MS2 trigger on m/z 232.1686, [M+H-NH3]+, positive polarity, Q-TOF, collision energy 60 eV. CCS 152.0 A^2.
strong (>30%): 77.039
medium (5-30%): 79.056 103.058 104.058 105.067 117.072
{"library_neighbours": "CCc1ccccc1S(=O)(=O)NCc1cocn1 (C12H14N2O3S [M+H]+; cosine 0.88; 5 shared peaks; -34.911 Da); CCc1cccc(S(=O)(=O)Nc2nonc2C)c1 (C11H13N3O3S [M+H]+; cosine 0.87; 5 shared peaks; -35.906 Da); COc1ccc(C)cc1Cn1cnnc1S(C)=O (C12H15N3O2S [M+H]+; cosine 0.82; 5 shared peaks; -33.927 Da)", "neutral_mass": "248.1889", "formula": "C15H24N2O", "fragments": "117.072 C9H9+, 79.056 C6H7+, 77.039 C6H5+", "diagnostic_ions": "77.039 = phenyl", "smiles": "Cc1ccccc1C(C)(C)CNC(=O)C(C)(C)N"}
